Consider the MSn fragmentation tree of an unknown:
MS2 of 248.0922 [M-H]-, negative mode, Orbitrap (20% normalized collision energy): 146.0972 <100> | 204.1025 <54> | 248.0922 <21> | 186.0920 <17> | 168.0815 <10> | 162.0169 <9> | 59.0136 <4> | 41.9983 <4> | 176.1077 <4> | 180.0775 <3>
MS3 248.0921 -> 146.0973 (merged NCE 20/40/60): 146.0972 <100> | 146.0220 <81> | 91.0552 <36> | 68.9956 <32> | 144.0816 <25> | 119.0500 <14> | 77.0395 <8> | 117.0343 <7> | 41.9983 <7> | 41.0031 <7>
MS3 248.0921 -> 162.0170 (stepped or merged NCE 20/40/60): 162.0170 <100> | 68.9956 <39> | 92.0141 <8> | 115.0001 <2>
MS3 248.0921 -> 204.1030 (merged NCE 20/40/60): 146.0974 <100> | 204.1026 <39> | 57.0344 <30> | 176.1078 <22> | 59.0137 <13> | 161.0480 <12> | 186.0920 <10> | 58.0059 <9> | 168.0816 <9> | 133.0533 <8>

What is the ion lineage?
C13H14NO4- -(C3H2O4)-> C10H12N-
C13H14NO4- -(CO2)-> C12H14NO2-
Q: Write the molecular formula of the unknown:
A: C13H15NO4
Q: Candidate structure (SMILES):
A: CC1OCC(=O)N(Cc2ccccc2)C1C(=O)O
